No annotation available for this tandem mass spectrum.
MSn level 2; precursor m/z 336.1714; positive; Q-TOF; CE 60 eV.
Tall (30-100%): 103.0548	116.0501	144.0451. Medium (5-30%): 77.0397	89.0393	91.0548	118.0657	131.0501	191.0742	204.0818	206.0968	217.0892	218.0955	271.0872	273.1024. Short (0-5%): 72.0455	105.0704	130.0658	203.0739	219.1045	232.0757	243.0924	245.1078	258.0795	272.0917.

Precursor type [M+H]+; M(neutral) = 336.1714 - 1.0073 = 335.1641 Da.
Mass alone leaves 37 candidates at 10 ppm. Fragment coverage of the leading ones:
C17H22FN3O3 -1.2 ppm, 81%
C20H21N3O2 +2.2 ppm, 93%
C13H18FN9O +6.8 ppm, 93%
Tie-break: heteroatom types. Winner C20H21N3O2 (+2.2 ppm, RDBE 12); runner-up C13H18FN9O needs more element kinds.
Top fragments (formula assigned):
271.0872 C18H11N2O+, loss of C2H11NO
144.0451 C9H6NO+, loss of C11H16N2O
131.0501 C9H7O+, loss of C11H15N3O
118.0657 C8H8N+, loss of C12H14N2O2
116.0501 C8H6N+, loss of C12H16N2O2
103.0548 C8H7+, loss of C12H15N3O2
91.0548 C7H7+, loss of C13H15N3O2; benzyl/tropylium
89.0393 C7H5+, loss of C13H17N3O2
77.0397 C6H5+, loss of C14H17N3O2; phenyl
Bond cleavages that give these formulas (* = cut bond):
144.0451 *C(=O)c1cc2ccccn2c1
131.0501 *CCc1cccc(C(*)=O)c1
118.0657 *c1cc2ccccn2c1
116.0501 *c1cc2ccccn2c1
Output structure CN(C)C(=O)c1cccc(CCNC(=O)c2cc3ccccn3c2)c1, formula C20H21N3O2.
